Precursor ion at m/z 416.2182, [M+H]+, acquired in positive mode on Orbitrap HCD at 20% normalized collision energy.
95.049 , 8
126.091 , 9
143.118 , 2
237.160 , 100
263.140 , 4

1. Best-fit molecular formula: C22H29N3O5
2. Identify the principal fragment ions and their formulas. 237.160 C13H21N2O2+, 126.091 C7H12NO+, 95.049 C6H7O+
3. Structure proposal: COC(=O)c1c(C)[nH]c(C(=O)N2CCC(CC(=O)NCc3ccc(C)o3)CC2)c1C
